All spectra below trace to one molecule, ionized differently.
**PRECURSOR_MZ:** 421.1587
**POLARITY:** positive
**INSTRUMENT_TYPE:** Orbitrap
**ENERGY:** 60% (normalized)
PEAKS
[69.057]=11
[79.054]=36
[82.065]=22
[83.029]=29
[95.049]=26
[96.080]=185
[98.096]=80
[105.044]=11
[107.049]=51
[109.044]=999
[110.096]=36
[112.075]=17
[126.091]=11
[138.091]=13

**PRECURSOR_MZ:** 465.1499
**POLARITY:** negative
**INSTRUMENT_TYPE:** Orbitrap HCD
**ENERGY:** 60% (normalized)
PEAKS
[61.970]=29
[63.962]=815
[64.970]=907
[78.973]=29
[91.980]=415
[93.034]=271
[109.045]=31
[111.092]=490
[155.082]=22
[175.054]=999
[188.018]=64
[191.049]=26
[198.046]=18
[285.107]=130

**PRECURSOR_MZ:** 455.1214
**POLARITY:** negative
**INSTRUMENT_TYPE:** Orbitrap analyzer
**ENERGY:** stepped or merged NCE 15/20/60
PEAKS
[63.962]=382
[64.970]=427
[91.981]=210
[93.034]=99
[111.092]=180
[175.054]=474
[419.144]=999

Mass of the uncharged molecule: 420.1514 from 421.1587 as [M+H]+, 420.1517 from 465.1499 as [M+HCOO]-, 420.1520 from 455.1214 as [M+Cl]-.
Provide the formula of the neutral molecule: C21H25FN2O4S. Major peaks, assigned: from the [M+H]+ precursor, 109.044 C7H6F+; 107.049 C7H7O+; 98.096 C6H12N+; 96.080 C6H10N+; 79.054 C6H7+. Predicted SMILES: O=C(COc1ccccc1)N1CCC(CNS(=O)(=O)Cc2cccc(F)c2)CC1.
